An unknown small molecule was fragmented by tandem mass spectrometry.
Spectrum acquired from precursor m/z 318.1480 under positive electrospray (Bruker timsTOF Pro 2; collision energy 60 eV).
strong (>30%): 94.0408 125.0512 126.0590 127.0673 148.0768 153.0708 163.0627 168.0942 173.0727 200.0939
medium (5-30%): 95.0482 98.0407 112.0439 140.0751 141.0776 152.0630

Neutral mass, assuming [M+H]+: 318.1480 - 1.0073 = 317.1407 Da.
Within 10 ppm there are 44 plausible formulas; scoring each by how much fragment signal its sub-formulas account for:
C11H17F2N7O2 -1.4 ppm, 96%
C14H16FN7O +2.2 ppm, 100%
C12H21FN5O2P -3.0 ppm, 96%
C9H19N9O2S +7.8 ppm, 92%
C11H20FN7OS -8.5 ppm, 90%
Formula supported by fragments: C14H16FN7O, +2.2 ppm, RDBE 10.
How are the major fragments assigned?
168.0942 C8H11FN3+, loss of C6H6N4O
163.0627 C7H7N4O+, loss of C7H10FN3
127.0673 C6H8FN2+, loss of C8H9N5O
126.0590 C6H7FN2+, loss of C8H10N5O
125.0512 C6H6FN2+, loss of C8H11N5O
Substructure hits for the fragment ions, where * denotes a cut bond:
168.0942 *CN(C)c1ncnc(CC)c1F
163.0627 *Cc1nnc2c(=O)n(C)ccn12
127.0673 *c1ncnc(CC)c1F
126.0590 *c1ncnc(CC)c1F
Record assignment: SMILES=CCc1ncnc(N(C)Cc2nnc3c(=O)n(C)ccn23)c1F; formula=C14H16FN7O
